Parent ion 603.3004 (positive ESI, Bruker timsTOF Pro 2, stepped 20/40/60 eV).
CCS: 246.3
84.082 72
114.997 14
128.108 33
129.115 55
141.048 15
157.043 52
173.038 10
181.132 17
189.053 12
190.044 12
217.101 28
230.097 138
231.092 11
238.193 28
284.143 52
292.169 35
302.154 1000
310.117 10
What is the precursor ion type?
[2M+H]+
What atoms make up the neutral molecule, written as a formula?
C13H23N3O3S
Determine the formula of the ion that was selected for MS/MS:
C26H47N6O6S2+
Major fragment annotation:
284.143 C13H22N3O2S+, 157.043 C6H9N2OS+, 128.108 C7H14NO+, 84.082 C5H10N+
Rings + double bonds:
4
Report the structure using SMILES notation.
CC1CN(S(=O)(=O)c2cn(C(C)C)cn2)CC(C)(C)O1
